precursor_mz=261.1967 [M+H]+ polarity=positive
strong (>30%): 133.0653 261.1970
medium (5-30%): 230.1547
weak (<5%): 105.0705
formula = C16H24N2O
precursor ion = C16H25N2O+
fragments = 230.1547 C15H20NO+; 133.0653 C9H9O+
smiles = CNCC1CCCN(C(=O)c2ccc(C)cc2C)C1
instrument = Bruker timsTOF Pro 2
collision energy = 20 eV
ccs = 163.4
